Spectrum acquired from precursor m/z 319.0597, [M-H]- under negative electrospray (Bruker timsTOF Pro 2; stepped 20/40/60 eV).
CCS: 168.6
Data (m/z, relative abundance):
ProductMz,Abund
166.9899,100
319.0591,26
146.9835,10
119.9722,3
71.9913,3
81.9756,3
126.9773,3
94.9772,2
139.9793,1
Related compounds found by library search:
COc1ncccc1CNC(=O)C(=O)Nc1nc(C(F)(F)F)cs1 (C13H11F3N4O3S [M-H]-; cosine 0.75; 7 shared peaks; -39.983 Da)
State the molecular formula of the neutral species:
C10H11F3N6OS
Sum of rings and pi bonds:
7
Write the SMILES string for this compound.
n1nc(CNC(=O)Nc2nc(C(F)(F)F)cs2)n(C)c1C
